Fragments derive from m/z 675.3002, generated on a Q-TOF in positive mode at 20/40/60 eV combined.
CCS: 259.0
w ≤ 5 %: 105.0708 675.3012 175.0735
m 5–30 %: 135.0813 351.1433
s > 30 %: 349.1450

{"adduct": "[2M+Na]+", "neutral_mass": "326.1552", "formula": "C17H26O4S", "precursor_ion": "C34H52NaO8S2+", "fragments": "349.1450 C17H26NaO4S+; 135.0813 C9H11O+", "groups": "sulfone; alcohol; methoxy; benzene ring", "smiles": "C(c1cc(C)ccc1OC)S(=O)(=O)CC1(O)CCC(C)CC1"}
